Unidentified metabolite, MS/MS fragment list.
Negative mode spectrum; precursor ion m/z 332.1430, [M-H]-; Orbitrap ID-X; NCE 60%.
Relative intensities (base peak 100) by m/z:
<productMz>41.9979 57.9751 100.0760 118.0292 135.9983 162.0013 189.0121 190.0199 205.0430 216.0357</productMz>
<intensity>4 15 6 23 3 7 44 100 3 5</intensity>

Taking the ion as [M-H]-, the neutral mass is 332.1430 + 1.0073 = 333.1503 Da.
26 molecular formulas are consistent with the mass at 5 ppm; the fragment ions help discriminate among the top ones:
C12H24ClN7S +0.1 ppm, 84%
C15H25FNO4P -0.7 ppm, 88%
C17H23N3O2S -2.5 ppm, 100%
C11H22F3N3O5 -2.6 ppm, 81%
C17H23N3O2S is favoured by the fragmentation data (-2.5 ppm; RDBE 8).
So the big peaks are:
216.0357 C11H8N2OS-, loss of C6H14NO
190.0199 C9H6N2OS-, loss of C8H16NO
189.0121 C9H5N2OS-, loss of C8H17NO
100.0760 C5H10NO-, loss of C12H12N2OS
41.9979 CNO-, loss of C16H22N2OS; cyanate
Everything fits COc1ccc(-c2cnc(SCCNC(=O)C(C)(C)C)[nH]2)cc1, a C17H23N3O2S molecule.
